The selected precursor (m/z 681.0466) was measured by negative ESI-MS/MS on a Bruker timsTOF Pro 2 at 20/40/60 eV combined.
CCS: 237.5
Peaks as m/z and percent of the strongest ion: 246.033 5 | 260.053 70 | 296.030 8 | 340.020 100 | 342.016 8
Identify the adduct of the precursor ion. [2M-H]-
State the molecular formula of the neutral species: C15H10ClF2NO4
Parent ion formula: C30H19Cl2F4N2O8-
Top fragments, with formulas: 340.020 C15H9ClF2NO4-, 296.030 C14H9ClF2NO2-, 260.053 C14H8F2NO2-
Contained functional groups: carboxylic acid; amide; benzene ring; aryl chloride
Title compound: 2-chloro-5-[3-(difluoromethoxy)benzamido]benzoic acid
Structure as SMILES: O=C(Nc1ccc(Cl)c(C(=O)O)c1)c1cccc(OC(F)F)c1
